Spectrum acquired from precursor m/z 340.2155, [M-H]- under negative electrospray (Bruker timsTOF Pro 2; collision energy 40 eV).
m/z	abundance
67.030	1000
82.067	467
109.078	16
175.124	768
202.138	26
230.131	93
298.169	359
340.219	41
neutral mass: 341.2216
precursor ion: C19H26N5O-
fragments: 298.169 C16H20N5O-, 230.131 C13H16N3O-, 175.124 C11H15N2-, 82.067 C5H8N-, 67.030 C3H3N2-
neutral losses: C3H6 (propene) to 298.169
formula: C19H27N5O
name: N-{[2-(azepan-1-yl)pyridin-4-yl]methyl}-1-(propan-2-yl)-1H-pyrazole-5-carboxamide
smiles: C(NC(=O)c1ccnn1C(C)C)c1ccnc(N2CCCCCC2)c1
